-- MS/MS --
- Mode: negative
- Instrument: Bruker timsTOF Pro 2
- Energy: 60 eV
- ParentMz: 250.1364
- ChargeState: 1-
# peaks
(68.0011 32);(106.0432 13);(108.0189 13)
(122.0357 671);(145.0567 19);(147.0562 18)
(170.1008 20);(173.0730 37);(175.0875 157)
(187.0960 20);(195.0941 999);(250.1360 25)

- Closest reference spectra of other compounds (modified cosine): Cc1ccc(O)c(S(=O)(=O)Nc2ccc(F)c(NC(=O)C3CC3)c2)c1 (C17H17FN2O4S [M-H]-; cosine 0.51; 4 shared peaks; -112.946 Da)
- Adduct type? [M-H]-
- Which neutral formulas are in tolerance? C13H18FN3O (+1.1 ppm), C15H22ClN (-1.6 ppm), C10H19F2N3O2 (-3.4 ppm), C11H23FNO2P (-5.4 ppm), C16H17N3 (+5.7 ppm); 9 CHNOPSFCl formulas within 10 ppm
- Which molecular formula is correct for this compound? C13H18FN3O
- Precursor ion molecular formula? C13H17FN3O-
- Groups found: amide, pyrazole
- Suggested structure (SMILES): Cc1cc(NC(=O)C23CCC(F)(CC2)CC3)[nH]n1
